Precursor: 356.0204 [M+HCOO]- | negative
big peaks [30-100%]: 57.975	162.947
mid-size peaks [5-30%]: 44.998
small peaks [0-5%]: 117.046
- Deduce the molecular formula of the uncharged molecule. C12H13N3OS3
- Can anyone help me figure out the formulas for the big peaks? 162.947 C3H3N2S3-
- Top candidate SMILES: CSc1nsc(SCCC(=O)Nc2ccccc2)n1
- Which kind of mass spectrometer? Orbitrap ID-X
- Energy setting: 60% (normalized)
